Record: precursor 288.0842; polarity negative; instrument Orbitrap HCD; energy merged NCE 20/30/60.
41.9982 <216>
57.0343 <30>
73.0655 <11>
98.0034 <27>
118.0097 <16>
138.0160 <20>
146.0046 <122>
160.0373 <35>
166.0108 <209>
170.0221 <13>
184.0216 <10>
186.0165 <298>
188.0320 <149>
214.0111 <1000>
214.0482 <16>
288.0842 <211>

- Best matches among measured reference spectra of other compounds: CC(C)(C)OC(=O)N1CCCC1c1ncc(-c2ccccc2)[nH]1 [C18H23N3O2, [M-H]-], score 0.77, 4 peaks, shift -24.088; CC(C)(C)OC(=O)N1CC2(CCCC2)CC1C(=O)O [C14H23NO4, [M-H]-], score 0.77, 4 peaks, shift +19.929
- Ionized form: [M-H]-
- So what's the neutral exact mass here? 289.0926
- Write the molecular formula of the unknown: C13H14F3NO3
- how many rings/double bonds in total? 6
- Functional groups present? aldehyde; carbamate; benzene ring; trifluoromethyl
- Can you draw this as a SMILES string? CC(C)(C)OC(=O)Nc1cc(C=O)cc(C(F)(F)F)c1
- What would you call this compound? tert-Butyl (3-formyl-5-(trifluoromethyl)phenyl)carbamate
